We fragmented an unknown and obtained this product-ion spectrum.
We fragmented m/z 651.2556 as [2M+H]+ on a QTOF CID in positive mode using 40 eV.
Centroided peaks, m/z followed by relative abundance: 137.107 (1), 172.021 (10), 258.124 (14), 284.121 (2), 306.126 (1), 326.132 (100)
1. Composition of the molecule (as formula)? C15H17F2N3O3
2. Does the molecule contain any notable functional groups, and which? amide; pyridine; pyrrolidine
3. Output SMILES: CC(=O)N1CC2CN(C(=O)c3ccc(OC(F)F)nc3)CC2C1
